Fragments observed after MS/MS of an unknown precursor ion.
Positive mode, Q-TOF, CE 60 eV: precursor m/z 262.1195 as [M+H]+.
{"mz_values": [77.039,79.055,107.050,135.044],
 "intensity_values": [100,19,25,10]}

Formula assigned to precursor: C13H16N3O3+. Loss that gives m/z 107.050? C6H9N3O2. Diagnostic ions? 77.039 = phenyl. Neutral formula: C13H15N3O3. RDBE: 8. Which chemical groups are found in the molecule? amide; phenol; benzene ring. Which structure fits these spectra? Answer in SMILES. Cc1ccc(O)c(C(=O)N(C)Cc2noc(C)n2)c1.
